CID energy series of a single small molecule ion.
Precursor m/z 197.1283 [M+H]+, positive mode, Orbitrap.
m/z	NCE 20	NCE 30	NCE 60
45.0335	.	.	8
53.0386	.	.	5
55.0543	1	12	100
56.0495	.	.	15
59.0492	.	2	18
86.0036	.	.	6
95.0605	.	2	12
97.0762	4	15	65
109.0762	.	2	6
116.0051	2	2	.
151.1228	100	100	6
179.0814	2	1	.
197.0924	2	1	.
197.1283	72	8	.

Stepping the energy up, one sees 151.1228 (C9H15N2+) lose its lead to 55.0543 (C4H7+).
1. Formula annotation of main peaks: 151.1228 C9H15N2+, 97.0762 C5H9N2+, 95.0605 C5H7N2+, 59.0492 C3H7O+, 55.0543 C4H7+
2. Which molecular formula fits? C10H16N2O2
3. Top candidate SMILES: Cc1cc(C)n(C(C(=O)O)C(C)C)n1
